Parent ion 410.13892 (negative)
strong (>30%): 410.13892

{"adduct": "[M-H]-", "neutral_mass": "411.1462", "candidate_formulas": "C21H22ClN5O2 (0.0 ppm), C11H28ClF2N7OS2 (+2.1 ppm), C18H23ClFN5O3 (-2.8 ppm), C19H21N7O2S (-3.8 ppm), C19H27ClN3O3P (-4.0 ppm); 78 CHNOPSFCl formulas within 5 ppm", "formula": "C21H22ClN5O2", "precursor_ion": "C21H21ClN5O2-", "instrument": "Orbitrap ID-X", "collision_energy": "20% (normalized)"}
